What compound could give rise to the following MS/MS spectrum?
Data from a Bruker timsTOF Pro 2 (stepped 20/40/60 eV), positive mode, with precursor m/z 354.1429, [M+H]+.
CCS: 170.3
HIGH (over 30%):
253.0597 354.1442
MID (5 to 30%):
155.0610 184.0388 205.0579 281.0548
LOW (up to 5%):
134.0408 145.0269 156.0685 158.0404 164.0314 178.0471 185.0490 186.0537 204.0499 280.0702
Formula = C17H18F3N3O2
Smiles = C(C)N(CC)C(=O)c1nn(-c2ccccc2C(F)(F)F)c(C)cc1=O
